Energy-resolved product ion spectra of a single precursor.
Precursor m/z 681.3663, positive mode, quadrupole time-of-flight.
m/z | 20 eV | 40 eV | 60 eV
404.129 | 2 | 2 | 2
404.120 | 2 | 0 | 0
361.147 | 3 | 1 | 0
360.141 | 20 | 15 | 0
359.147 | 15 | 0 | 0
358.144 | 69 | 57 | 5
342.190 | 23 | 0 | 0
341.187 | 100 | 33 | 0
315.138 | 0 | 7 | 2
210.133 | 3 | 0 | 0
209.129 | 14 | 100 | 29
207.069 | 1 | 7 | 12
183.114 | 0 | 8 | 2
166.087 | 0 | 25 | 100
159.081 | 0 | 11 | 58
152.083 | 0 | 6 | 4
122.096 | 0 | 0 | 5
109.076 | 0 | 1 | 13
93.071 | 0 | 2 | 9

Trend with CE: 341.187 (C20H25N2O3+) dominant early, 166.087 (C9H12NO2+) dominant late.
1. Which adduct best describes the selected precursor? [2M+H]+
2. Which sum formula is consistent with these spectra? C20H24N2O3
3. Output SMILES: Cc1c(C(C)NC(=O)N2CC3CC4CC3C2C4O)oc2ccccc12
